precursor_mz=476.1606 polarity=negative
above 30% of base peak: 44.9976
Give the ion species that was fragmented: [M+HCOO]-
Monoisotopic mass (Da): 431.1627
Proposed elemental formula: C20H25N5O4S
Degree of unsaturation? 11
Groups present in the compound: amide, methoxy, sulfonamide, benzene ring, piperazine, pyrrolidine
Structural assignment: O=S(=O)(c1ccc(C(=O)N2CCN(c3ccc(OC)nn3)CC2)cc1)N1CCCC1
MS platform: Orbitrap ID-X
Collision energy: 60% (normalized)
